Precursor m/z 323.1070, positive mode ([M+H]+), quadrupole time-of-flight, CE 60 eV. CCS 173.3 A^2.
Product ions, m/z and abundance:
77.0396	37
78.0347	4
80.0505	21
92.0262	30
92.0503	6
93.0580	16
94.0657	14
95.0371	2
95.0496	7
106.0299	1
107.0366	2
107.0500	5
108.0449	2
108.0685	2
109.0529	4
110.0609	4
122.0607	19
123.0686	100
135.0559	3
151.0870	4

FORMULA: C15H18N2O4S
SMILES: COc1ccc(S(=O)(=O)N(C)Cc2cc(OC)ccn2)cc1
